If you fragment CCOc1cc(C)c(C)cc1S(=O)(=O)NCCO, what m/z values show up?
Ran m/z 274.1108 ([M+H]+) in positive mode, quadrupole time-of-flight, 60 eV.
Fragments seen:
65.039:3 77.039:49 79.055:13 91.055:100 93.070:5 103.055:4 105.070:3 107.049:3 108.056:2 119.049:4 133.065:2
CCS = 160.0
